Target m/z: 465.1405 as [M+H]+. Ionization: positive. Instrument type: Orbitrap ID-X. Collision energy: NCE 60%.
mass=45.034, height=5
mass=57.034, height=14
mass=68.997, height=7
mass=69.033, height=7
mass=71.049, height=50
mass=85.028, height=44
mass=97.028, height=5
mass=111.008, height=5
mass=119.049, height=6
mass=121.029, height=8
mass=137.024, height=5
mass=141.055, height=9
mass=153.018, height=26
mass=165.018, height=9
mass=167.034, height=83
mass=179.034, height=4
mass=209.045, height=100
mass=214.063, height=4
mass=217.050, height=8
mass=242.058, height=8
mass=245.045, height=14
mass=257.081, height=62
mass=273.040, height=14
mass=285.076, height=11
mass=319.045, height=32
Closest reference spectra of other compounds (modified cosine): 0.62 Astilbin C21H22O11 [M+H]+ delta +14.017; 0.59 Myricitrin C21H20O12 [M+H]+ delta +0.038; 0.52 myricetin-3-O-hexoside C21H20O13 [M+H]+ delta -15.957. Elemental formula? C22H24O11. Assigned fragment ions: 257.081 C15H13O4+, 209.045 C10H9O5+, 167.034 C8H7O4+. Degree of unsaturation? 11. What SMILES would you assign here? COc1cc(O)c2c(=O)cc(C3(O)C=CC(OC4OC(CO)C(O)C(O)C4O)C=C3)oc2c1.
